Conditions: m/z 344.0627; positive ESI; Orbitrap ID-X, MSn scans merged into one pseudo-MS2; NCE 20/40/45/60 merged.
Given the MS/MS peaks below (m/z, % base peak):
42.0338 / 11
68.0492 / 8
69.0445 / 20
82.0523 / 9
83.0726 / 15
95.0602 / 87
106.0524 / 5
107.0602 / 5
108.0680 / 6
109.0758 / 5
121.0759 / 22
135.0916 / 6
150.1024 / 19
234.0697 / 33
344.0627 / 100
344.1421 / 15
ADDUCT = [M+H]+
NEUTRAL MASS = 343.0558
CANDIDATE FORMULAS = C14H15ClFN3O2S (-1.0 ppm), C12H9ClF3N7 (-1.7 ppm), C22H11ClFN (-2.9 ppm), C9H18ClN5O3S2 (+4.3 ppm), C11H15F2NO7S (+4.9 ppm); 55 CHNOPSFCl formulas within 5 ppm
FORMULA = C14H15ClFN3O2S
FRAGMENTS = 150.1024 C8H12N3+; 121.0759 C7H9N2+; 95.0602 C5H7N2+; 83.0726 C5H9N+; 82.0523 C4H6N2+; 69.0445 C3H5N2+; 68.0492 C4H6N+; 42.0338 C2H4N+
SMILES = O=S(=O)(c1cc(Cl)ccc1F)N1CCCC(c2ncc[nH]2)C1
NAME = 1-(5-chloro-2-fluorobenzenesulfonyl)-3-(1H-imidazol-2-yl)piperidine
